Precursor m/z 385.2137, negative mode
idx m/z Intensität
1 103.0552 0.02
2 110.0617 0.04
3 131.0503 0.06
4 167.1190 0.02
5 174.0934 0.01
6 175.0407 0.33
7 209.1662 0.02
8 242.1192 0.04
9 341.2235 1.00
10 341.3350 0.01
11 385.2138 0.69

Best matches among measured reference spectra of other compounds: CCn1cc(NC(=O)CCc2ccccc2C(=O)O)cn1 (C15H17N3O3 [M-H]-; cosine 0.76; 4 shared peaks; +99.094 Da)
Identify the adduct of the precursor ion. [M-H]-
Formula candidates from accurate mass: C22H30N2O4 (+1.1 ppm), C20H35FN2S2 (-4.1 ppm), C17H36FO6P (-6.2 ppm), C15H30ClF3N6 (+9.6 ppm); 58 CHNOPSFCl formulas within 10 ppm
So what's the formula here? C22H30N2O4
Major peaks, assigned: 341.2235 C21H29N2O2-; 242.1192 C15H16NO2-; 175.0407 C10H7O3-; 131.0503 C9H7O-; 110.0617 C6H8NO-
Structure, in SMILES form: CC1CCCN(C(=O)C2CCN(C(=O)CC(C(=O)O)c3ccccc3)CC2)C1
Record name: 4-[4-(3-methylpiperidine-1-carbonyl)piperidin-1-yl]-4-oxo-2-phenylbutanoic acid
Which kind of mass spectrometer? Bruker timsTOF Pro 2
Energy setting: 20 eV
Collision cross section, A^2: 196.7
